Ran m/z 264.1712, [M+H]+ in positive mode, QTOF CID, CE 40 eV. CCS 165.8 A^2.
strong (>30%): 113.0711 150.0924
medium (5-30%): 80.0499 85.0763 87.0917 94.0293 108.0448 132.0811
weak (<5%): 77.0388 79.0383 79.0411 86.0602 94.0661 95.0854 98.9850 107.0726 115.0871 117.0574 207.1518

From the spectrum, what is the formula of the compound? C14H21N3O2. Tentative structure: CC(C)Cc1c[nH]c(C(=O)N2CCN(C)C(=O)C2)c1.
